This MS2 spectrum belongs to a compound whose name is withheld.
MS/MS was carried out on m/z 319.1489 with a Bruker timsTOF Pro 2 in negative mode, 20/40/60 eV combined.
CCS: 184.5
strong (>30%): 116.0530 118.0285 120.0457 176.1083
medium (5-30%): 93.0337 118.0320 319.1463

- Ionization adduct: [M-H]-
- Uncharged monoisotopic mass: 320.1558
- What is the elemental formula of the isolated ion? C17H23N2O2S-
- For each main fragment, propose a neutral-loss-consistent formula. 176.1083 C11H14NO-; 120.0457 C7H6NO-; 118.0320 C4H8NOS-; 118.0285 C7H4NO-; 116.0530 C5H10NS-
- Label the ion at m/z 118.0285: C7H4NO-
- Fragment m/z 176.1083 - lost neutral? C6H9NOS
- What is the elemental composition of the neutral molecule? C17H24N2O2S
- Number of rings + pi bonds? 7
- Which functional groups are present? urea, thioether, benzene ring
- Which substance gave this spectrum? 3-(2,2-dimethyl-3,4-dihydro-2H-1-benzopyran-4-yl)-1-(thian-4-yl)urea
- Deduced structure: CC1(C)CC(NC(=O)NC2CCSCC2)c2ccccc2O1
